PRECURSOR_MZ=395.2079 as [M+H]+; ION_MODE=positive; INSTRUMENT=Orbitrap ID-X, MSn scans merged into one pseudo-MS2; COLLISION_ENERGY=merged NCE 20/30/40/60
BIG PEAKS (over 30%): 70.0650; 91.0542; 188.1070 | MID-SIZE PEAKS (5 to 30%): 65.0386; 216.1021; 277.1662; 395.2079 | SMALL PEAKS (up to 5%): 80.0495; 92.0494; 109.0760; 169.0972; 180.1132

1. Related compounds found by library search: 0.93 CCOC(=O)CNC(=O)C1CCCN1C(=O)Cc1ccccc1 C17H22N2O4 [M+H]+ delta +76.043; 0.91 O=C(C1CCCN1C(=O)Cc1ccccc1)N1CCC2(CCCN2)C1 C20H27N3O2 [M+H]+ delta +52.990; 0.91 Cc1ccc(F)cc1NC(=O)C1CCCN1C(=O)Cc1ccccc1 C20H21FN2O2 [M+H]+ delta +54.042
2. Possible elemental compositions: C22H26N4O3 (+0.3 ppm), C19H33ClF2N2S (-3.8 ppm), C11H28F2N6O7 (+4.7 ppm); 38 CHNOPSFCl formulas within 5 ppm
3. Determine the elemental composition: C22H26N4O3
4. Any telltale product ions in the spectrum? 91.0542 = benzyl/tropylium, 70.0650 = pyrrolinium (proline/pyrrolidine immonium)
5. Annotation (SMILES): O=C(CCNC(=O)C1CCCN1C(=O)Cc1ccccc1)NCc1cccnc1
